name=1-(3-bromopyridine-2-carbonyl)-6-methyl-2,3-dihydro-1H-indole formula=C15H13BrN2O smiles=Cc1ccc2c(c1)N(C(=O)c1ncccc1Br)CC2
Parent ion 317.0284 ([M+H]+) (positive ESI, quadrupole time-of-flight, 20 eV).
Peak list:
132.081 / 10 "C9H10N+" | 133.089 / 4 "C9H11N+" | 155.945 / 29 "C5H3BrN+" | 160.076 / 9 "C10H10NO+" | 183.940 / 100 "C6H3BrNO+" | 237.103 / 20 "C15H13N2O+" | 317.029 / 71 "C15H14BrN2O+"
CCS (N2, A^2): 158.5
